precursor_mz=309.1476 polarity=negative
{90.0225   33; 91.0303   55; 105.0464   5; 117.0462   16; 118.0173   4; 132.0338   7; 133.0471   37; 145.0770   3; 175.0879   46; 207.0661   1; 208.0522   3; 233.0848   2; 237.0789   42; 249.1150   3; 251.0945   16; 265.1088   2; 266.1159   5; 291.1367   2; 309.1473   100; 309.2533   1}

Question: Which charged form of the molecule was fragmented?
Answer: [M-H]-
Question: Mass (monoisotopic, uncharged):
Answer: 310.1542
Question: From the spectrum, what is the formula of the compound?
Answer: C16H18N6O
Question: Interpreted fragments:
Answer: 237.0789 C13H9N4O-, 175.0879 C10H11N2O-, 145.0770 C9H9N2-, 132.0338 C5H2N5-, 117.0462 C7H5N2-, 105.0464 C6H5N2-
Question: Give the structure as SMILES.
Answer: CCCNc1ccccc1NC(=O)c1cnc2c(c1)nnn2C
Question: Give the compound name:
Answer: 3-methyl-N-[2-(propylamino)phenyl]-3H-[1,2,3]triazolo[4,5-b]pyridine-6-carboxamide
Question: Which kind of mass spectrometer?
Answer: Bruker timsTOF Pro 2
Question: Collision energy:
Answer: stepped 20/40/60 eV
Question: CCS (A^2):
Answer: 178.9
